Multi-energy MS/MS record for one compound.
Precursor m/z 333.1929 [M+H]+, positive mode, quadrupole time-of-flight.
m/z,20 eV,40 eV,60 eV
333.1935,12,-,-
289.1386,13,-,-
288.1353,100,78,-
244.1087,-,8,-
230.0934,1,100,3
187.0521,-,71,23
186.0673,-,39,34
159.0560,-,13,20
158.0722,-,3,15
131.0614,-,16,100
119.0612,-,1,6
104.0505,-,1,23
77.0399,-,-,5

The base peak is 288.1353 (C15H18N3O3+) when the collision energy is low and 131.0614 (C8H7N2+) when it is high.
Q: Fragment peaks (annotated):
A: 288.1353 C15H18N3O3+, 230.0934 C12H12N3O2+, 187.0521 C10H7N2O2+, 186.0673 C10H8N3O+, 159.0560 C9H7N2O+, 158.0722 C9H8N3+, 131.0614 C8H7N2+
Q: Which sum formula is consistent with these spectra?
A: C17H24N4O3
Q: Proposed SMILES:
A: COCCN(CCN(C)C)C(=O)c1coc(-c2ccnc(C)c2)n1
